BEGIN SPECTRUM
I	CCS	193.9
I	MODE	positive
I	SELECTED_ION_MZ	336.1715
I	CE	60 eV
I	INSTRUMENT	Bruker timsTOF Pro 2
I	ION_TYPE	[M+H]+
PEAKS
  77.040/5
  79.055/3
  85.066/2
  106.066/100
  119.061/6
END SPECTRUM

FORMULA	C20H21N3O2
NAME	N-{4-[(1H-1,3-benzodiazol-1-yl)methyl]phenyl}oxane-4-carboxamide
SMILES	O=C(Nc1ccc(Cn2cnc3ccccc32)cc1)C1CCOCC1
